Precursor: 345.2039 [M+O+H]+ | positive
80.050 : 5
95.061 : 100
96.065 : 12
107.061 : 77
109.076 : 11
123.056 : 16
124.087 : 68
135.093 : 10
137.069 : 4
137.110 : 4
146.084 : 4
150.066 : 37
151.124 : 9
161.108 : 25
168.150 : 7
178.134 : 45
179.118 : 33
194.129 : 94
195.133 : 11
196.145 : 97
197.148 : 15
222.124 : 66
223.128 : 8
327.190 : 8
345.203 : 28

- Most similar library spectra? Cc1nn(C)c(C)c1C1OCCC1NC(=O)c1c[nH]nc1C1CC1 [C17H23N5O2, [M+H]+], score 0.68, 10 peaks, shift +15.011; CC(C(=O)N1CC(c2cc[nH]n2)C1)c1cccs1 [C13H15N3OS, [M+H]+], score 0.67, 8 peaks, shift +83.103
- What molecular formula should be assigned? C17H24N6O
- Fragmentation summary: 194.129 C10H16N3O+; 178.134 C10H16N3+; 124.087 C6H10N3+; 107.061 C6H7N2+; 95.061 C5H7N2+
- Does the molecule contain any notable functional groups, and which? urea, pyrazole
- Predicted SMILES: Cn1ncc2c1CC(C)(C)CN(C(=O)NCCc1cnccn1)C2
- MS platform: Bruker timsTOF Pro 2
- Which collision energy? 20/40/60 eV combined
- CCS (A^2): 184.8
